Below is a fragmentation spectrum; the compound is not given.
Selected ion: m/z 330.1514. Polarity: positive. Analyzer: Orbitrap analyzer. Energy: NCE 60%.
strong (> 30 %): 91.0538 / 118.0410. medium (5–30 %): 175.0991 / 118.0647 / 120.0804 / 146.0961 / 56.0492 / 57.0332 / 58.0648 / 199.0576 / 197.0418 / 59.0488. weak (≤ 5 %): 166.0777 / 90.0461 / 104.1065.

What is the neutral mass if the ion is [M+H]+? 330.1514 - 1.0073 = 329.1441 Da.
Formula: C19H23NO2S, -2.5 ppm, RDBE 9 (one of 23 candidates at 5 ppm).
Explained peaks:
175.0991 C11H13NO+, loss of C8H11OS
120.0804 C8H10N+, loss of C11H14O2S
118.0647 C8H8N+, loss of C11H16O2S
118.0410 C8H6O+, loss of C11H18NOS
91.0538 C7H7+, loss of C12H17NO2S; benzyl/tropylium
Fragment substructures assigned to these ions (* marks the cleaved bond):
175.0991 *CCCNC(=O)C(*)c1ccccc1
118.0410 *C(=O)C(*)c1ccccc1
91.0538 *C(*)c1ccccc1
Pretty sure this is CCOCCCNC(=O)C(Sc1ccccc1)c1ccccc1 - formula checks out as C19H23NO2S.
